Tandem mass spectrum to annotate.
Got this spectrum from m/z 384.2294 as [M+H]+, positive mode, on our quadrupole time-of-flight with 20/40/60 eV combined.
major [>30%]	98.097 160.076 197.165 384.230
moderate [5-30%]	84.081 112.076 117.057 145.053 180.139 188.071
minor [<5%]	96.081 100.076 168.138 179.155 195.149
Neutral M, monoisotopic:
383.2209
Formula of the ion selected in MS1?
C22H30N3O3+
Label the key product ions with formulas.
197.165 C11H21N2O+; 188.071 C11H10NO2+; 180.139 C11H18NO+; 160.076 C10H10NO+; 145.053 C9H7NO+; 117.057 C8H7N+; 112.076 C6H10NO+; 98.097 C6H12N+
Can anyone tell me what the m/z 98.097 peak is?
C6H12N+
The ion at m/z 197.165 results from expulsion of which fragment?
C11H9NO2
Which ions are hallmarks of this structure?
84.081 = tetrahydropyridinium (piperidine type)
Best-fit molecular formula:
C22H29N3O3
rdbe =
10
Substructure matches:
amide; lactam; methoxy; benzene ring; indole; piperidine
Give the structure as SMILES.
COc1ccc2[nH]cc(CC(=O)N3CCC(CN4CCCCC4=O)CC3)c2c1
